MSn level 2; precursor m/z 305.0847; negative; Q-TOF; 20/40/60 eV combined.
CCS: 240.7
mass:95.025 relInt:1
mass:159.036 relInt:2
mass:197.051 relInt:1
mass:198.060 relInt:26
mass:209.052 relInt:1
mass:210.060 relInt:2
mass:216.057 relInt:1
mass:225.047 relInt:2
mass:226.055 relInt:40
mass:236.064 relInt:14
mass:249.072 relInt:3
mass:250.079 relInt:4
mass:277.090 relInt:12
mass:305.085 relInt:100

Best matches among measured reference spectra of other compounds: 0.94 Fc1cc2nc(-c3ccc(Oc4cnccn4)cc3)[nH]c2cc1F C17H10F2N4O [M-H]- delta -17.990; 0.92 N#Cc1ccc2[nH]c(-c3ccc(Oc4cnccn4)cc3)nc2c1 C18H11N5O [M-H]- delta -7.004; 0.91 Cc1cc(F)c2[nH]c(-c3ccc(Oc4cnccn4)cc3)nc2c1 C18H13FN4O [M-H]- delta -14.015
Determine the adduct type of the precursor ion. [M-H]-
What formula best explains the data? C17H11FN4O
The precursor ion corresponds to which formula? C17H10FN4O-
Formula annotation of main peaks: 277.090 C16H10FN4-; 226.055 C13H7FN2O-; 198.060 C12H7FN2-
What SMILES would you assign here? n1ccnc(Oc2ccc(-c3nc4ccc(F)cc4[nH]3)cc2)c1
